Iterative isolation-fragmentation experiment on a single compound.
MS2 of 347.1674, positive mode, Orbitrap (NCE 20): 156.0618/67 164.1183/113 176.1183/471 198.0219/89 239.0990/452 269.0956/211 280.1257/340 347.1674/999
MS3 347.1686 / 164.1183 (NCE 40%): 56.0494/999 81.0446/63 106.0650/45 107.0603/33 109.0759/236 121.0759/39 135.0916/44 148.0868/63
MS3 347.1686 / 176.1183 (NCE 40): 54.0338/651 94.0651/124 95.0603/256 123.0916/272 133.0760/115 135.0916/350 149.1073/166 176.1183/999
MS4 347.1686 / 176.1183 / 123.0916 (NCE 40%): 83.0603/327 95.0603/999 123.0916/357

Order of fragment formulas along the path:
C18H21F2N4O+, minus C9H7F2NO gives C9H14N3+
C18H21F2N4O+, minus C8H7F2NO gives C10H14N3+, minus C3H3N gives C7H11N2+
1. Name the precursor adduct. [M+H]+
2. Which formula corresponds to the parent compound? C18H20F2N4O
3. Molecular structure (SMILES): c1c(F)cc(F)cc1CNC(=O)CN1CCn2nc(C3CC3)cc2C1
